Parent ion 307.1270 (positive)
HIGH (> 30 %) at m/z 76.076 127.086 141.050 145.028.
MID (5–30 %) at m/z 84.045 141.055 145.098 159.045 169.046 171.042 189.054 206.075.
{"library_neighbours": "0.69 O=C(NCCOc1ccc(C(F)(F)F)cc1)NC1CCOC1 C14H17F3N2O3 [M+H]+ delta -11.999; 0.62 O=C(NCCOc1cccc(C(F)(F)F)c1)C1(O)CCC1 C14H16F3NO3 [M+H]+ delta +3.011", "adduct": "[M+H]+", "formula": "C13H17F3N2O3", "groups": "alcohol; urea; benzene ring; trifluoromethyl", "smiles": "CC(O)CNC(=O)NCCOc1ccc(C(F)(F)F)cc1", "name": "3-[(2R)-2-hydroxypropyl]-1-{2-[4-(trifluoromethyl)phenoxy]ethyl}urea", "instrument": "Bruker timsTOF Pro 2", "collision_energy": "40 eV", "ccs": "170.0"}
